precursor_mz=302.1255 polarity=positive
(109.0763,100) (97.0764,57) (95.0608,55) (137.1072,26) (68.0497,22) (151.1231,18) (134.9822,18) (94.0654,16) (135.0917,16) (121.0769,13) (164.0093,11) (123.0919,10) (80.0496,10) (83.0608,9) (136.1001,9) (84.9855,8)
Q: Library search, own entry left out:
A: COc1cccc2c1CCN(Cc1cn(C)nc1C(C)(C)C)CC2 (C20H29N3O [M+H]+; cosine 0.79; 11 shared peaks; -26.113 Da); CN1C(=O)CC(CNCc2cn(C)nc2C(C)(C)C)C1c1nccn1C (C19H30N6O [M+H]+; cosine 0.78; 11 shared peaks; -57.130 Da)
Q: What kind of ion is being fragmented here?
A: [M+H]+
Q: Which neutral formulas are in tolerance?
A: C11H24FNO3S2 (+0.2 ppm), C9H18F3N5OS (-0.6 ppm), C12H17F2N5S (+3.2 ppm); 34 CHNOPSFCl formulas within 10 ppm
Q: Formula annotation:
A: C12H17F2N5S
Q: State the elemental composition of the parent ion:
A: C12H18F2N5S+
Q: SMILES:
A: CC(C)(C)c1nn(C)cc1CNc1nnc(C(F)F)s1
Q: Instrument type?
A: Bruker timsTOF Pro 2
Q: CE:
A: 60 eV
Q: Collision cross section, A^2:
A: 172.2
